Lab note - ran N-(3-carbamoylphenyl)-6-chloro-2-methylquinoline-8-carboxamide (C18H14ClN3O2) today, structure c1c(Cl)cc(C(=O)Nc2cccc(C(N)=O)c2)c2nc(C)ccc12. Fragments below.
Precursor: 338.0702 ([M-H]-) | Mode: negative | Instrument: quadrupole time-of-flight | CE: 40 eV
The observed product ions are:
strong (>30%): 161.034 176.027 [C10H7ClN-]
medium (5-30%): 118.028 135.057 [C7H7N2O-] 161.039 338.074
Ion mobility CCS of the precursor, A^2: 178.4
